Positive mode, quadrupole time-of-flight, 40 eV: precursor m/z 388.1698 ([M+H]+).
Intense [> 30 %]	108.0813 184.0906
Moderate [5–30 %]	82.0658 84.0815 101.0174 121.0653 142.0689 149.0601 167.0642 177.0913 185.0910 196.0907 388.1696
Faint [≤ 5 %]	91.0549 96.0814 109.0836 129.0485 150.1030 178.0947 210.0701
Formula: C20H25N3O3S
Smiles: CCOc1ccc2c(c1)CC(C(=O)Nc1ncc(C3CCNCC3)s1)CO2
